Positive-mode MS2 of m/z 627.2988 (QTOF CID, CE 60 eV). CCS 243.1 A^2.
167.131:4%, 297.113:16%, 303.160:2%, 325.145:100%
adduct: [2M+Na]+
formula: C16H19FN4O
rdbe: 9
smiles: C1CCC1c1nnc(CNC(=O)Cc2cccc(F)c2)n1C
